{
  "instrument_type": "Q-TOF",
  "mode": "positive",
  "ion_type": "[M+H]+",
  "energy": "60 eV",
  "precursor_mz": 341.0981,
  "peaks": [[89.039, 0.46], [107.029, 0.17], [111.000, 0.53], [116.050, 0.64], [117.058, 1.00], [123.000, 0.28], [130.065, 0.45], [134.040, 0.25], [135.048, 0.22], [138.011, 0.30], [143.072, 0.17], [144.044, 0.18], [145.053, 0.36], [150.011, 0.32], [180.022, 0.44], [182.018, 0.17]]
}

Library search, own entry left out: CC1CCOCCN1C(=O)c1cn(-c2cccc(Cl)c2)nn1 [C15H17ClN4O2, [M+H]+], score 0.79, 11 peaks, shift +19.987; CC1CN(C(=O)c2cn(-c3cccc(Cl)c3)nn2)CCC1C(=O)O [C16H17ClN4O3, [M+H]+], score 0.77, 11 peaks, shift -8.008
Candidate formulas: C15H15ClF2N4O (+1.7 ppm), C13H21ClO8 (-4.9 ppm), C18H14ClFN4 (+5.1 ppm), C12H18F6O2S (-6.9 ppm), C9H20Cl2F2N4O3 (+8.1 ppm); 95 CHNOPSFCl formulas within 10 ppm
Proposed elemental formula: C15H15ClF2N4O
Report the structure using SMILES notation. O=C(c1cn(-c2ccccc2Cl)nn1)N1CCCCC1C(F)F
